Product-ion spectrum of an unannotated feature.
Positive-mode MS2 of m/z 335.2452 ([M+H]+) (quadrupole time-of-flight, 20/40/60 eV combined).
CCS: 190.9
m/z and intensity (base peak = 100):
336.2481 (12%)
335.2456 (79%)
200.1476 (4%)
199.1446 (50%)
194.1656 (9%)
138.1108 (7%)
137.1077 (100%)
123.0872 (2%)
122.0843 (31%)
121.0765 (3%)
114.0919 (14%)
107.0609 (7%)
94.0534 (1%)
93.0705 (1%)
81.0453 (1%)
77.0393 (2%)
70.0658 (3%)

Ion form [M+H]+; neutral M computed as 335.2452 - 1.0073 = 334.2379.
Mass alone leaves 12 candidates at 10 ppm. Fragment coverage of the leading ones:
C11H30N10S +1.1 ppm, 59%
C18H30N4O2 +3.1 ppm, 87%
C11H27FN10O +7.7 ppm, 64%
C23H30N2 -8.9 ppm, 58%
The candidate C18H30N4O2 wins on explained fragment intensity; error +3.1 ppm, RDBE 6.
Fragments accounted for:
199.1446 C10H19N2O2+, loss of C8H12N2
194.1656 C11H20N3+, loss of C7H11NO2
137.1077 C8H13N2+, loss of C10H18N2O2
122.0843 C7H10N2+, loss of C11H21N2O2
121.0765 C7H9N2+, loss of C11H22N2O2
114.0919 C6H12NO+, loss of C12H19N3O
107.0609 C6H7N2+, loss of C12H24N2O2
70.0658 C4H8N+, loss of C14H23N3O2; pyrrolinium (proline/pyrrolidine immonium)
Bond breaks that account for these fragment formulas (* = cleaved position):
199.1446 *N(C)C1CCN(C2CCOCC2)C1=O
194.1656 *CC(*)N(C)Cc1cc(C(C)(C)C)[nH]n1
137.1077 *Cc1cc(C(C)(C)C)[nH]n1
122.0843 *c1cc(C(C)(C)C)[nH]n1
Answer: 3-{[(5-tert-butyl-1H-pyrazol-3-yl)methyl](methyl)amino}-1-(oxan-4-yl)pyrrolidin-2-one; C18H30N4O2; CN(Cc1cc(C(C)(C)C)[nH]n1)C1CCN(C2CCOCC2)C1=O
